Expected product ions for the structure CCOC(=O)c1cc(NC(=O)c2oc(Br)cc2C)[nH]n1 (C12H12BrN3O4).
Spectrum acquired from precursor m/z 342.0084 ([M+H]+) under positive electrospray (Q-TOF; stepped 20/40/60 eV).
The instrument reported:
81.009 (rel. int. 28) = C3HN2O+
115.042 (rel. int. 20)
130.950 (rel. int. 50) = C4H4Br+
132.965 (rel. int. 45) = C4H6Br+
136.015 (rel. int. 260) = C5H2N3O2+
160.960 (rel. int. 28) = C5H6BrO+
186.940 (rel. int. 334) = C6H4BrO2+
216.042 (rel. int. 46) = C10H6N3O3+
277.957 (rel. int. 155) = C10H5BrN3O2+
295.968 (rel. int. 999) = C10H7BrN3O3+
342.010 (rel. int. 93) = C12H13BrN3O4+
CCS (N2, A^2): 172.1
